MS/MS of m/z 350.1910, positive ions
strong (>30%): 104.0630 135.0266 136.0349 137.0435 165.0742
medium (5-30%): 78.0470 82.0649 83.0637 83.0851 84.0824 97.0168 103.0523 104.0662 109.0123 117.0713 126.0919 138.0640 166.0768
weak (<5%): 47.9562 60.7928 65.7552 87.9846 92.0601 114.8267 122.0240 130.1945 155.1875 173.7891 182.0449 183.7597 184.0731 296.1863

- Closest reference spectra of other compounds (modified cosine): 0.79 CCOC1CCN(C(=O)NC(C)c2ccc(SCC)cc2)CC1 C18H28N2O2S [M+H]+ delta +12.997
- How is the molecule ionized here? [M+H]+
- Formula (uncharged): C18H27N3O2S
- MS2 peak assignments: 165.0742 C10H13S+, 137.0435 C8H9S+, 136.0349 C8H8S+, 135.0266 C8H7S+, 126.0919 C7H12NO+, 109.0123 C6H5S+, 104.0630 C8H8+, 82.0649 C5H8N+
- RDBE: 7
- What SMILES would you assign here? CCSc1ccc(C(C)NC(=O)N2CCC(CC(N)=O)CC2)cc1
- Substance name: 4-(carbamoylmethyl)-N-{1-[4-(ethylsulfanyl)phenyl]ethyl}piperidine-1-carboxamide
- Which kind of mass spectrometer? Bruker timsTOF Pro 2
- Energy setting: 60 eV
- CCS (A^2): 268.6
